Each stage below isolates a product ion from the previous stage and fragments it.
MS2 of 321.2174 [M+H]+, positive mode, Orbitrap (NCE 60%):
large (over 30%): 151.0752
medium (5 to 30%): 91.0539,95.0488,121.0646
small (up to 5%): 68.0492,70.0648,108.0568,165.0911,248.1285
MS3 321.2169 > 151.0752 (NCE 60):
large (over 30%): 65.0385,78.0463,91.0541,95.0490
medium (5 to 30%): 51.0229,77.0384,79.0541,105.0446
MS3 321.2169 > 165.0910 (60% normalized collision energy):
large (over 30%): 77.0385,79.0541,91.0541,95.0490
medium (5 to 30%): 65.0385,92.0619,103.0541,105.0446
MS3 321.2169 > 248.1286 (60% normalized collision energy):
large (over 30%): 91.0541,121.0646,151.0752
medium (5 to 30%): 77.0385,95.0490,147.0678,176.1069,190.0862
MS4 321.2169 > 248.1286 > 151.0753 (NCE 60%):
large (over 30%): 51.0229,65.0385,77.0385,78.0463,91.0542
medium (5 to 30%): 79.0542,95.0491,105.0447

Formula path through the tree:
C18H29N2O3+ -(C9H18N2O)-> C9H11O2+
C18H29N2O3+ -(C8H16N2O)-> C10H13O2+
C18H29N2O3+ -(C4H11N)-> C14H18NO3+ -(C5H7NO)-> C9H11O2+
What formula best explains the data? C18H28N2O3. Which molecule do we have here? N-tert-butyl-1-[(3,5-dimethoxyphenyl)methyl]pyrrolidine-3-carboxamide. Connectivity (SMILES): COc1cc(CN2CCC(C(=O)NC(C)(C)C)C2)cc(OC)c1.
